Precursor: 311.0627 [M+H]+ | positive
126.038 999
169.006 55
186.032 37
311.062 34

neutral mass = 310.0543
candidate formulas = C9H12F2N4O4S (+2.2 ppm), C7H17F2N2O5PS (-3.1 ppm), C14H15ClN2O2S (+3.7 ppm), C9H15N2O8P (-3.8 ppm), C12H11FN4O3S (+5.9 ppm); 83 CHNOPSFCl formulas within 10 ppm
formula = C14H15ClN2O2S
rdbe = 8
name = 4-chloro-3-methoxy-N-[2-(1,3-thiazol-2-yl)propan-2-yl]benzamide
smiles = COc1cc(C(=O)NC(C)(C)c2nccs2)ccc1Cl
instrument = Bruker timsTOF Pro 2
collision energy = 20 eV
